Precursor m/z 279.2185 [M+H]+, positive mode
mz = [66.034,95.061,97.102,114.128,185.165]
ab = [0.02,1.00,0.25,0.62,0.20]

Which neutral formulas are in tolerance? C15H26N4O (+2.0 ppm), C13H31N2O2P (-3.9 ppm), C14H30O5 (+6.8 ppm), C8H23FN10 (+7.6 ppm); 6 CHNOPSFCl formulas within 10 ppm
Which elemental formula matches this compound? C15H26N4O
Major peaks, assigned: 185.165 C10H21N2O+, 114.128 C7H16N+, 97.102 C7H13+, 95.061 C5H7N2+
Top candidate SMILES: Cc1n[nH]cc1CN(C)CC(=O)NCC1CCCCC1
Which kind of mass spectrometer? Bruker timsTOF Pro 2
Collision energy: 40 eV
Collision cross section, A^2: 174.2
